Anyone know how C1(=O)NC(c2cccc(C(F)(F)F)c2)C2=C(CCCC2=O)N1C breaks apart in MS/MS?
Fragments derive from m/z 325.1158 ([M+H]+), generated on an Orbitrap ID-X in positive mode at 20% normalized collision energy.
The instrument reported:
large (>30%): 325.116
medium (5-30%): 179.081,282.110
small (<5%): 305.110
